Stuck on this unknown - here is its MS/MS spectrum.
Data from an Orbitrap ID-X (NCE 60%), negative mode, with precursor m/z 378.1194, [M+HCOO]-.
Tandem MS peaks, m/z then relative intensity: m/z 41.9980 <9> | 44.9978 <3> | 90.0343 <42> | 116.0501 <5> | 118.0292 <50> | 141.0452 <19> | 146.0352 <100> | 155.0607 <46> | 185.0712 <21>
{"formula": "C18H15N5O2", "smiles": "O=C(NCCn1nnc2ccccc2c1=O)c1c[nH]c2ccccc12"}
